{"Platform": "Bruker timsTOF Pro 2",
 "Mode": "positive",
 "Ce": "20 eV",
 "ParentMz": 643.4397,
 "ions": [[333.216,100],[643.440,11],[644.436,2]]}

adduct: [2M+Na]+
neutral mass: 310.2256
formula: C17H30N2O3
precursor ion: C34H60N4NaO6+
rdbe: 4
